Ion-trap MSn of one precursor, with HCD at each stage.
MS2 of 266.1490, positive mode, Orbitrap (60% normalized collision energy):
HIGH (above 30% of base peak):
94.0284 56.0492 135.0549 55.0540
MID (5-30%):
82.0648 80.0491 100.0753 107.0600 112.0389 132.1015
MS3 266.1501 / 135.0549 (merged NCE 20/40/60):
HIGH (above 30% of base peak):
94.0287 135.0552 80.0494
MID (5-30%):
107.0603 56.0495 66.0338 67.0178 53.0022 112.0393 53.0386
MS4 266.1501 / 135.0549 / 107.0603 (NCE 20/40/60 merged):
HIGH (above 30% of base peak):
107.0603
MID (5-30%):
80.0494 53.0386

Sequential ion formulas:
C13H20N3O3+, minus C6H13NO2 gives C7H7N2O+, minus CO gives C6H7N2+
Which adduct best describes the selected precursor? [M+H]+. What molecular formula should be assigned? C13H19N3O3. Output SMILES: COC1CC(CO)N(C(=O)c2cnc(C)nc2C)C1.
